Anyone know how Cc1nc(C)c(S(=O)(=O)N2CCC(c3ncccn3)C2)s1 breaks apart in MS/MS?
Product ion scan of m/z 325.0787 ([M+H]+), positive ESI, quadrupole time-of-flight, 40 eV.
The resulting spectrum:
strong: [107.0612 [C6H7N2+] / 119.0613 [C7H7N2+] / 121.0761 [C7H9N2+] / 148.0876 [C8H10N3+] / 212.0497 [C8H10N3O2S+]]
medium: [81.0455 [C4H5N2+] / 112.0223 [C5H6NS+] / 175.9843 [C5H6NO2S2+]]
